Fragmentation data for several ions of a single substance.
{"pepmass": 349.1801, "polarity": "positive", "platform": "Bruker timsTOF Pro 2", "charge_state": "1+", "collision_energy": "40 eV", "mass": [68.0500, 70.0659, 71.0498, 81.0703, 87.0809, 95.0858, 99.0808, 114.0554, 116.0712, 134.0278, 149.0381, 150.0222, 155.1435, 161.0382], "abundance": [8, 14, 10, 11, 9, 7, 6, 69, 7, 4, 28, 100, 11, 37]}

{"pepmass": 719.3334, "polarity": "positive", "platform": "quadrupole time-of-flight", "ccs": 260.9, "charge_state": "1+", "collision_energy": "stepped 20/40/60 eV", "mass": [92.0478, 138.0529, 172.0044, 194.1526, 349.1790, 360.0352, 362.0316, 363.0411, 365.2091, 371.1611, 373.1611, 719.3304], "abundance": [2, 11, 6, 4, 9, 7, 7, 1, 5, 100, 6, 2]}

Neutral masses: 348.1728 from 349.1801 as [M+H]+, 348.1721 from 719.3334 as [2M+Na]+.
Formula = C15H28N2O5S
Fragments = from the [M+H]+ precursor, 161.0382 C5H9N2O2S+, 150.0222 C4H8NO3S+, 149.0381 C4H9N2O2S+, 114.0554 C5H8NO2+, 70.0659 C4H8N+
Smiles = O1CCCC(CNS(=O)(=O)N2CCCC2C(=O)O)C1C(C)(C)C
